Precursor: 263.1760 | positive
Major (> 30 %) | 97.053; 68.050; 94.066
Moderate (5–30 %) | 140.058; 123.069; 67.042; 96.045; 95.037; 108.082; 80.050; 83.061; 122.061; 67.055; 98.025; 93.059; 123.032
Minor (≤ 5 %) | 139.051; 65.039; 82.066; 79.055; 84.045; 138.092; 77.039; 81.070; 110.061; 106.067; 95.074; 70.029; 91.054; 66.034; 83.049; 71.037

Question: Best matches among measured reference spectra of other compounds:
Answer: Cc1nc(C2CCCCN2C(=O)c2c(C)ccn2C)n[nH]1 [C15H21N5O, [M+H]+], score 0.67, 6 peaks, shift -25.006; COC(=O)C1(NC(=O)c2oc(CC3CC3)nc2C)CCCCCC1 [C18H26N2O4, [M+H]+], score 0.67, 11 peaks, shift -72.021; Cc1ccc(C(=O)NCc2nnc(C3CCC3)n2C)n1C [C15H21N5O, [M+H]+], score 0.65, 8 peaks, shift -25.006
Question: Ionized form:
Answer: [M+H]+
Question: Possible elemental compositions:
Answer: C12H23FN2O3 (-2.1 ppm), C15H22N2O2 (+2.3 ppm), C13H27O3P (-4.0 ppm), C14H27ClO2 (-4.7 ppm), C10H23ClN6 (+5.5 ppm); 7 CHNOPSFCl formulas within 10 ppm
Question: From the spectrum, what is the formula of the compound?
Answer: C15H22N2O2
Question: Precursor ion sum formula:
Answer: C15H23N2O2+
Question: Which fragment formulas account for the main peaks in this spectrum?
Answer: 140.058 C6H8N2O2+; 123.069 C7H9NO+; 97.053 C5H7NO+; 94.066 C6H8N+; 68.050 C4H6N+
Question: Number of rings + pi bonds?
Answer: 6
Question: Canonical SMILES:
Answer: Cc1nc(CC2CC2)oc1C(=O)NC(C)C1CCC1
Question: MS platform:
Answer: Bruker timsTOF Pro 2
Question: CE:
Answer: 60 eV
Question: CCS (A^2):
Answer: 172.6
